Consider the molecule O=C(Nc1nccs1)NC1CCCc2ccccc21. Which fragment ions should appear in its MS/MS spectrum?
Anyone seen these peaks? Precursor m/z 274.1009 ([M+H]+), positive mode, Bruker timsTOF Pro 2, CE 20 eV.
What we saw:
intense (30-100%):
131.086 [C10H11+]
moderate (5-30%):
101.018 [C3H5N2S+], 144.023 [C4H6N3OS+]
faint (0-5%):
91.055 [C7H7+], 126.997 [C4H3N2OS+]
Collision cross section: 231.8
